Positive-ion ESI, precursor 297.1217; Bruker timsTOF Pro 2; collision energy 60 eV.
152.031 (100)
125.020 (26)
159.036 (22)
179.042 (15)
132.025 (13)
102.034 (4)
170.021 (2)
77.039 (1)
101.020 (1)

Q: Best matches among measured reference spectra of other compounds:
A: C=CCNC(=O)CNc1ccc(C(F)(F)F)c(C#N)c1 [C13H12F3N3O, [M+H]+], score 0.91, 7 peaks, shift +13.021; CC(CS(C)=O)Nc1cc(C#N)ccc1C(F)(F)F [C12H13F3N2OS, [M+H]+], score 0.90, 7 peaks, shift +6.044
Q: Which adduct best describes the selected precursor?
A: [M+H]+
Q: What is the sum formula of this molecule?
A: C15H15F3N2O
Q: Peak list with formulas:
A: 159.036 C9H4FN2+; 152.031 C8H4F2N+; 125.020 C7H3F2+
Q: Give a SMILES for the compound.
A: N1(c2cc(C#N)ccc2C(F)(F)F)CCC2(CCOC2)C1
